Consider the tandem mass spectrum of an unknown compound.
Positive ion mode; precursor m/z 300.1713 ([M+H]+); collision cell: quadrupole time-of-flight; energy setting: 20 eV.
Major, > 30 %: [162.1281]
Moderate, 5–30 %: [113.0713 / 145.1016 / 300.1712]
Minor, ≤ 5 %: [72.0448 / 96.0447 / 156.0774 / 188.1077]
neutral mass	299.1634
fragments	162.1281 C11H16N+; 145.1016 C11H13+; 113.0713 C5H9N2O+
formula	C17H21N3O2
smiles	C1CC1(CNC(=O)Nc1c(C)noc1C)c1ccccc1C
